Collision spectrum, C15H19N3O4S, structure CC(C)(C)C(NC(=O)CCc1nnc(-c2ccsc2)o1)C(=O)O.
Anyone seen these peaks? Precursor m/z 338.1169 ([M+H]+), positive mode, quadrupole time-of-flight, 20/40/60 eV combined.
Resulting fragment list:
[207.0228,100] [136.0223,27] [292.1116,22] [110.9906,14] [110.0064,8] [137.0194,8] [165.0122,7]
